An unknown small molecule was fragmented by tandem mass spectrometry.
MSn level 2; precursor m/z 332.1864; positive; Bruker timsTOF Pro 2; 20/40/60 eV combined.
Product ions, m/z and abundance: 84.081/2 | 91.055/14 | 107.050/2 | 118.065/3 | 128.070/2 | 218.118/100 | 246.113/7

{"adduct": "[M+H]+", "diagnostic_ions": "91.055 = benzyl/tropylium; 84.081 = tetrahydropyridinium (piperidine type)", "formula": "C19H25NO4", "rdbe": "8", "smiles": "O=C(O)C1CCCN(C(=O)C(OC2CCCC2)c2ccccc2)C1"}
